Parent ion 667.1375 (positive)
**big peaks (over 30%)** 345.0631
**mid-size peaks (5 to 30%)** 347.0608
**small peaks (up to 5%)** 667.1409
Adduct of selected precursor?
[2M+Na]+
Provide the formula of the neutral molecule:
C13H14N4O4S
Total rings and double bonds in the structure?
9
Instrument:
Bruker timsTOF Pro 2
Collision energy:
20 eV
Collision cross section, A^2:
237.0
